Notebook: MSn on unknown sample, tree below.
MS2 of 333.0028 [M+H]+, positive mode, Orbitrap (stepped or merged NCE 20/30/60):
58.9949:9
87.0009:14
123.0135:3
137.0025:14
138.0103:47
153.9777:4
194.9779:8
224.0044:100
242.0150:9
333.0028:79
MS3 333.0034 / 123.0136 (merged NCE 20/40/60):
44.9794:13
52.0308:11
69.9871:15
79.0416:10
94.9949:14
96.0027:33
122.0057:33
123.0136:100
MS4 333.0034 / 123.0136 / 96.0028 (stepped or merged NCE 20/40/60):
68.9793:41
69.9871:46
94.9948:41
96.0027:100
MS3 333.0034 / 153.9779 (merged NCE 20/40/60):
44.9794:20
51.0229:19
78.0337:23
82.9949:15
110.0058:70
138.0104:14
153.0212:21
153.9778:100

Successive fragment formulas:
C14H10ClN4S2+, minus C8H5ClN3S gives C6H5NS+, minus CHN gives C5H4S+
C14H10ClN4S2+, minus C8H6ClN3 gives C6H4NS2+
formula: C14H9ClN4S2
smiles: n12c(nnc1-c1ccccc1Cl)SCC(c1cccs1)=N2
